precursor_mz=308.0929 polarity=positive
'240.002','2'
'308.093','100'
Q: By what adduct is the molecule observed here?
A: [M+H]+
Q: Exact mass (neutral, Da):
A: 307.0856
Q: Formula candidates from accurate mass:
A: C11H10F5N5 (0.0 ppm), C13H16F3NO2S (+0.8 ppm), C18H13NO4 (+3.8 ppm), C16H10FN5O (-4.3 ppm); 24 CHNOPSFCl formulas within 5 ppm
Q: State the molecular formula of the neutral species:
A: C11H10F5N5
Q: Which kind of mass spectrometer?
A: Orbitrap ID-X
Q: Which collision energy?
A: NCE 20
